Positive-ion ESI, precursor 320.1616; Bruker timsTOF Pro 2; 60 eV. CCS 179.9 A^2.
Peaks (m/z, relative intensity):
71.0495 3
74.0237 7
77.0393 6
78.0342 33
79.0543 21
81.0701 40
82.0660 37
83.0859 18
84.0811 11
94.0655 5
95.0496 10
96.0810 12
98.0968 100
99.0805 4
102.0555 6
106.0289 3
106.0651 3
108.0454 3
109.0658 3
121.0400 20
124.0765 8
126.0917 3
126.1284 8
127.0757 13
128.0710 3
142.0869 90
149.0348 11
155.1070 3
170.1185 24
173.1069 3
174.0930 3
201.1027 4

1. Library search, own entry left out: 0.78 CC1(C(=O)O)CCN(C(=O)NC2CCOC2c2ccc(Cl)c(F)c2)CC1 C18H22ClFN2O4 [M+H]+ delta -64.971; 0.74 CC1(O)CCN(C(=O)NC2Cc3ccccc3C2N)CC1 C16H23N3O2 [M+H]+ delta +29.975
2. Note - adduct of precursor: [M+H]+
3. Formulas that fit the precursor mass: C16H21N3O4 (+3.5 ppm), C14H23F2N3OS (+4.2 ppm), C21H21NO2 (-9.1 ppm); 32 CHNOPSFCl formulas within 10 ppm
4. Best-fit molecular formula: C16H21N3O4
5. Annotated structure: CCOC(=O)C1(C)CCN(C(=O)c2ccc(C(N)=O)nc2)CC1
6. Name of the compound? ethyl 1-(6-carbamoylpyridine-3-carbonyl)-4-methylpiperidine-4-carboxylate
